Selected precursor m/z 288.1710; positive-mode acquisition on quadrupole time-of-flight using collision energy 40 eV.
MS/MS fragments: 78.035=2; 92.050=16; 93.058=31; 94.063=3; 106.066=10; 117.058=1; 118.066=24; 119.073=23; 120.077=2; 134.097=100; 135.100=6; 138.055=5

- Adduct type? [M+H]+
- What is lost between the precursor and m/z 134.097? C7H10N2O2
- Formula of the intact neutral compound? C16H21N3O2
- Substructure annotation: amide; pyridine
- Give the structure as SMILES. CC(C)c1cc(C(=O)NC(c2ccccn2)C(C)C)no1
- Name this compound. N-[2-methyl-1-(pyridin-2-yl)propyl]-5-(propan-2-yl)-1,2-oxazole-3-carboxamide
